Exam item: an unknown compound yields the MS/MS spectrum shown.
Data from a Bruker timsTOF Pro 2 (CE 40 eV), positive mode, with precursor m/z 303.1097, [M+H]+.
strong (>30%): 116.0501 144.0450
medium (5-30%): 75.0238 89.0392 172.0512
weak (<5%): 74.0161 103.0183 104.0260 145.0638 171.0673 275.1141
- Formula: C14H14N4O4
- What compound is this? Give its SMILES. c1cn(-c2cccc(C(=O)N3CCOC(C(=O)O)C3)c2)nn1
